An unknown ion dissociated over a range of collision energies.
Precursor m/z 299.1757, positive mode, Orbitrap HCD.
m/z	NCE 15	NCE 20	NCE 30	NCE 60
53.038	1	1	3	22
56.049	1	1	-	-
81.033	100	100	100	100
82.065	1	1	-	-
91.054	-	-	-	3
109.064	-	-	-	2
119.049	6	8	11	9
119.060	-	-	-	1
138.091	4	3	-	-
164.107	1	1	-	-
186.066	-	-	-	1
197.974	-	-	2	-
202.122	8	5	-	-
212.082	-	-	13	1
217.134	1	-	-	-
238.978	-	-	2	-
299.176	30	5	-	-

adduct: [M+H]+
fragments: 119.049 C8H7O+; 81.033 C5H5O+; 53.038 C4H5+
formula: C18H22N2O2
smiles: Cc1ccc(C(=O)N2CCC(NCc3ccco3)CC2)cc1
